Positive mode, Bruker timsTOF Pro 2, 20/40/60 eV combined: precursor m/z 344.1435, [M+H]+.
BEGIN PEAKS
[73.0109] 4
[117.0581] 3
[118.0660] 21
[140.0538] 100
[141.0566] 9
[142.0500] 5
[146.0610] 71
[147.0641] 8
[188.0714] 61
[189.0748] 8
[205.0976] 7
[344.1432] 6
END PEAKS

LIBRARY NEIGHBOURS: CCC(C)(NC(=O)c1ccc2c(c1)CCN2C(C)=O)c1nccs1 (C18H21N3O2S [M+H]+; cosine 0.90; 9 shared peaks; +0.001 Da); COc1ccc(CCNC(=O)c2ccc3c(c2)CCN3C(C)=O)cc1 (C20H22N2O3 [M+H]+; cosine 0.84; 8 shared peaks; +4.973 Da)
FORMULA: C18H21N3O2S
SMILES: CC(=O)N1CCc2cc(C(=O)NC(C)(C)c3nc(C)cs3)ccc21
